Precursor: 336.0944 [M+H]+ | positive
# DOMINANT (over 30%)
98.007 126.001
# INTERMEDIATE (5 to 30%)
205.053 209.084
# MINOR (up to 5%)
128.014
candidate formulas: C15H23Cl2NOS (-1.8 ppm), C14H9N9O2 (-2.4 ppm), C16H18ClN3OS (+3.6 ppm), C12H17NO10 (+5.6 ppm), C17H19ClNO2P (+8.7 ppm); 82 CHNOPSFCl formulas within 10 ppm
formula: C16H18ClN3OS
precursor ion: C16H19ClN3OS+
fragments: 209.084 C11H14ClN2+, 205.053 C11H10ClN2+, 126.001 C5H4NOS+, 98.007 C4H4NS+
smiles: Cc1ncc(C(=O)Nc2cc(Cl)ccc2N2CCCCC2)s1
instrument: Bruker timsTOF Pro 2
collision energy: 40 eV
